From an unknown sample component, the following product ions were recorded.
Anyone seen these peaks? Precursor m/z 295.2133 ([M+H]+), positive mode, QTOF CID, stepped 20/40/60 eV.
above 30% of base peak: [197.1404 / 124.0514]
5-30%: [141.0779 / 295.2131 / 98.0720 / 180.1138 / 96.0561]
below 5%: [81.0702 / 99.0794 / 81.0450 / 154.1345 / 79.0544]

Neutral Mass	294.2056
Precursor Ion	C15H27N4O2+
Fragments	197.1404 C9H17N4O+; 180.1138 C9H14N3O+; 141.0779 C5H9N4O+; 124.0514 C5H6N3O+; 98.0720 C4H8N3+; 96.0561 C4H6N3+
Formula	C15H26N4O2
Rdbe	5
Groups	urea; pyrazole
Smiles	CCC(C)n1nc(NC(=O)NC2(C)CCOCC2)cc1C
